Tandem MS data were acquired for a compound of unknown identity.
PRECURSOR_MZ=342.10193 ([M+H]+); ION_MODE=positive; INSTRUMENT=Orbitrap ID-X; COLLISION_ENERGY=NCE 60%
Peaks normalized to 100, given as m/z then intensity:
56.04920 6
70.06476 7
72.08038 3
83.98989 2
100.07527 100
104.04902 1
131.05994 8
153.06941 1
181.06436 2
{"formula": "C16H15N5O2S", "smiles": "c1ccc2oc(-c3nn4c(CN5CCOCC5)nnc4s3)cc2c1"}
